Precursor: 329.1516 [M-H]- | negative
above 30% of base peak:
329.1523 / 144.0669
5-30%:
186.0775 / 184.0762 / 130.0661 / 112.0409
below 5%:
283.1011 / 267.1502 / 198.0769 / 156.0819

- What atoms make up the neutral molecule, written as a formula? C18H22N2O4
- For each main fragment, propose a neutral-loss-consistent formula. 186.0775 C8H12NO4-, 144.0669 C6H10NO3-, 130.0661 C9H8N-
- Equivalents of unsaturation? 9
- Putative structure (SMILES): COC1CC(C(=O)O)N(C(=O)CCc2c[nH]c3c(C)cccc23)C1
- MS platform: Bruker timsTOF Pro 2
- Collision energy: stepped 20/40/60 eV
- Collision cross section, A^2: 184.9
